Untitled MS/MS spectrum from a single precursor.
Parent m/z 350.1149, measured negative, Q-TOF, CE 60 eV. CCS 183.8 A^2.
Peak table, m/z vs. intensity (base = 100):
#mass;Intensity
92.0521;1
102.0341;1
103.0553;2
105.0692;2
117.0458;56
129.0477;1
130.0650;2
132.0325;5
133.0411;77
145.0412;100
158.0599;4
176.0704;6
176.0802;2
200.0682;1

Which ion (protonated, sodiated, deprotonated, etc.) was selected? [M-H]-. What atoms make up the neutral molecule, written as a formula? C19H17N3O4. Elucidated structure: O=C(O)C1Cc2ccccc2CN1C(=O)Cn1c(=O)[nH]c2ccccc21. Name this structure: 2-[2-(2-oxo-2,3-dihydro-1H-1,3-benzodiazol-1-yl)acetyl]-1,2,3,4-tetrahydroisoquinoline-3-carboxylic acid.
